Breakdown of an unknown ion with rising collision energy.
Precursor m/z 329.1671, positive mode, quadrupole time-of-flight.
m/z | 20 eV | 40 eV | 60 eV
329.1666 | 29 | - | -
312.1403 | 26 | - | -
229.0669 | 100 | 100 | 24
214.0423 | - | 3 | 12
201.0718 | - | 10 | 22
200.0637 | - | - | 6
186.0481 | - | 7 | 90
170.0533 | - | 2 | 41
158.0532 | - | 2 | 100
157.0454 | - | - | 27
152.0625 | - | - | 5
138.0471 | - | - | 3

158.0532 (C11H7F+) becomes the base peak at high energy, while 229.0669 (C14H10FO2+) holds that role at low energy.
Q: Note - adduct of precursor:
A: [M+H]+
Q: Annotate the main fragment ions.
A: 312.1403 C19H19FNO2+, 229.0669 C14H10FO2+, 214.0423 C13H7FO2+, 201.0718 C13H10FO+, 186.0481 C12H7FO+, 170.0533 C12H7F+, 158.0532 C11H7F+, 157.0454 C11H6F+
Q: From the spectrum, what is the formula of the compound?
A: C19H21FN2O2
Q: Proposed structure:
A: c1(-c2ccc(OC)cc2)ccc(C(=O)N2CCCC(N)C2)c(F)c1
Q: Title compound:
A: 1-{3-fluoro-4'-methoxy-[1,1'-biphenyl]-4-carbonyl}piperidin-3-amine
